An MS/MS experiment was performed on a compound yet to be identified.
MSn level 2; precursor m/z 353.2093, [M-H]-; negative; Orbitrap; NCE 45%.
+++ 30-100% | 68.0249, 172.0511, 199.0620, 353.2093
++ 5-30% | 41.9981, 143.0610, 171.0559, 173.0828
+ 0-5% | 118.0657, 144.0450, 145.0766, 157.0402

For [M-H]- the neutral molecule weighs 353.2093 + 1.0073 = 354.2166.
A 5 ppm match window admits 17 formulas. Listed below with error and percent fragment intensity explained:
C15H31FN2O6 -0.1 ppm, 37%
C19H26N6O -0.7 ppm, 100%
C11H28ClFN10 -1.5 ppm, 89%
The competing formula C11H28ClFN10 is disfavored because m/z 41.9981, explained by C19H26N6O as CNO-, is not a subformula ion of it.
C19H26N6O (-0.7 ppm, RDBE 10) gives the best fit to the product ions.
Explained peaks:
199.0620 C10H7N4O-, loss of C9H18N2
173.0828 C9H9N4-, loss of C10H16N2O
145.0766 C9H9N2-, loss of C10H16N4O
143.0610 C9H7N2-, loss of C10H18N4O
68.0249 C2H2N3-, loss of C17H23N3O
41.9981 CNO-, loss of C18H25N5; cyanate
The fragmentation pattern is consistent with O=C(Nc1cccc(Cn2cncn2)c1)N1CCCC(N2CCCC2)C1, formula C19H26N6O.
